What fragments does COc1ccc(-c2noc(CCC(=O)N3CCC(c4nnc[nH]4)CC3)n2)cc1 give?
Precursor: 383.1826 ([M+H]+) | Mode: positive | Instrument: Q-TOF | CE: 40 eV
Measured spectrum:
235.1194:999 207.1249:712[C10H15N4O+] 136.0875:436[C7H10N3+] 153.1142:353[C7H13N4+] 151.0989:131[C7H11N4+] 179.0934:113[C8H11N4O+] 189.1139:62[C10H13N4+] 203.0821:33[C11H11N2O2+] 108.0558:25[C5H6N3+] 165.1135:23[C8H13N4+]
